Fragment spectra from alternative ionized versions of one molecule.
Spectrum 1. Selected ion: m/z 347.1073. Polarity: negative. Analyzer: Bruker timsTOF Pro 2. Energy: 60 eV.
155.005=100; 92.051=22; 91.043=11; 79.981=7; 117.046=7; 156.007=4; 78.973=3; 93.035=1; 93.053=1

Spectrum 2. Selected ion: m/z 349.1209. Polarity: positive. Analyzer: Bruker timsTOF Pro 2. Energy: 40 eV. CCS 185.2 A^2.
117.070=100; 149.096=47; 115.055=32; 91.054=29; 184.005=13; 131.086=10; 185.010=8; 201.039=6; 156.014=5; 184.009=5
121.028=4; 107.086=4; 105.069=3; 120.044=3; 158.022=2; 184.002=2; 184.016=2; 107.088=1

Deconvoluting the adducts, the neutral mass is 348.1146 from 347.1073 as [M-H]-, 348.1136 from 349.1209 as [M+H]+.
What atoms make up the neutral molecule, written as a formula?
C17H20N2O4S
Peak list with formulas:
from the [M+H]+ precursor, 184.005 C7H6NO3S+, 149.096 C10H13O+, 131.086 C10H11+, 117.070 C9H9+, 115.055 C9H7+
Propose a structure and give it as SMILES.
COCC(C)(NC(=O)c1ccc(S(N)(=O)=O)cc1)c1ccccc1
